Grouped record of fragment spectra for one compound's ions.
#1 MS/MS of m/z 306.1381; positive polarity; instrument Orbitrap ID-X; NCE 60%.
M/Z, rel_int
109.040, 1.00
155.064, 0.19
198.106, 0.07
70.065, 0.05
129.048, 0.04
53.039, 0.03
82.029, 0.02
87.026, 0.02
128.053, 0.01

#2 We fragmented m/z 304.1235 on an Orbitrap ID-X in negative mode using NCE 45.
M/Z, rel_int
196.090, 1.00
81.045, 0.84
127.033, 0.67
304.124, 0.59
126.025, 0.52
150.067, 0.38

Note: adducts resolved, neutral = 305.1308 from 306.1381 as [M+H]+, 305.1308 from 304.1235 as [M-H]-.
Formula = C14H19N5OS
Fragments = from the [M-H]- precursor, 196.090 C9H14N3S-; 150.067 C7H8N3O-; 127.033 C5H7N2S-; 126.025 C5H6N2S-; 81.045 C4H5N2-
Smiles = Cc1nc(N2CCN(C(=O)c3cn[nH]c3C)CC2)sc1C
